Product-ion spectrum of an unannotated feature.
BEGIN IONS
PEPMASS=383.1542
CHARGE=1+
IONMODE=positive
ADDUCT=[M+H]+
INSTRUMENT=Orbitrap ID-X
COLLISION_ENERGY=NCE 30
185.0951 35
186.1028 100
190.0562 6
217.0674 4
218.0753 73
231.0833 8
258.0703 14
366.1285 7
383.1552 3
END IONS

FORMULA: C20H22N4O2S
SMILES: CCc1ccccc1-n1c(COc2ccccc2C)nnc1SCC(N)=O
NAME: A2ti-1
